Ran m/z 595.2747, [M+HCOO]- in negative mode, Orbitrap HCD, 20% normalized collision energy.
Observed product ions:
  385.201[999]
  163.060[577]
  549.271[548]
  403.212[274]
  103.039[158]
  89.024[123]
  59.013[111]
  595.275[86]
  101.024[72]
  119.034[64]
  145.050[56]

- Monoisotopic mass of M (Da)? 550.2778
- Identify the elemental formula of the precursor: C30H43O12-
- Which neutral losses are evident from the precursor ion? CH2O2 (formic acid from the adduct) to 549.271
- Substructure-indicative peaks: 59.013 = acetate or sugar cross-ring ion
- MolecularFormula: C29H42O10
- Proposed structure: CC1OC(OC2CCC3(C=O)C4CCC5(C)C(C6=CC(=O)OC6)CCC5(O)C4CCC3(O)C2)C(O)C(O)C1O
- So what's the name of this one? Convallatoxin
- Source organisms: Convallaria majalis, Antiaris toxicaria, Streblus asper, Convallaria keiskei
